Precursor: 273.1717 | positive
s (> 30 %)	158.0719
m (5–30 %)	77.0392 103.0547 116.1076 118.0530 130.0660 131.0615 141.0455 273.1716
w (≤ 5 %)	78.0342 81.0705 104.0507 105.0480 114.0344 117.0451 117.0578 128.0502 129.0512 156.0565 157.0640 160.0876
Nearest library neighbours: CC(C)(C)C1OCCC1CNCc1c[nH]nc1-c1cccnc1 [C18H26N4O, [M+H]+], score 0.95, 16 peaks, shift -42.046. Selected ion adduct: [M+H]+. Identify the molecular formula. C15H20N4O. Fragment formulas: 158.0719 C9H8N3+; 141.0455 C9H5N2+; 131.0615 C8H7N2+; 118.0530 C7H6N2+; 116.1076 C6H14NO+. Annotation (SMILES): c1cncc(-c2n[nH]cc2CNCC2CCCOC2)c1. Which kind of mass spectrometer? Bruker timsTOF Pro 2. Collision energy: 20/40/60 eV combined. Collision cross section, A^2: 161.6.
